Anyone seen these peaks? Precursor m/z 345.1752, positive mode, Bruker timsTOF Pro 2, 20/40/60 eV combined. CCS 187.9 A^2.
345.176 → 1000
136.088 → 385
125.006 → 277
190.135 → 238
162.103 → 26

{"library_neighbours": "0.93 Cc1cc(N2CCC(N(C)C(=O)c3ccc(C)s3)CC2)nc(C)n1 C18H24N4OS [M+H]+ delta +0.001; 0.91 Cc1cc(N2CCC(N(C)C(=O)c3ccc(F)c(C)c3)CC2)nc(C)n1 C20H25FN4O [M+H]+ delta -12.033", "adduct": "[M+H]+", "candidate_formulas": "C18H24N4OS (+2.4 ppm), C23H21FN2 (-2.8 ppm), C15H22F2N4O3 (+5.6 ppm); 49 CHNOPSFCl formulas within 10 ppm", "formula": "C18H24N4OS", "fragments": "190.135 C11H16N3+; 136.088 C7H10N3+; 125.006 C6H5OS+", "smiles": "Cc1cc(N2CCC(N(C)C(=O)c3sccc3C)CC2)nc(C)n1", "name": "N-[1-(2,6-dimethylpyrimidin-4-yl)piperidin-4-yl]-N,3-dimethylthiophene-2-carboxamide"}
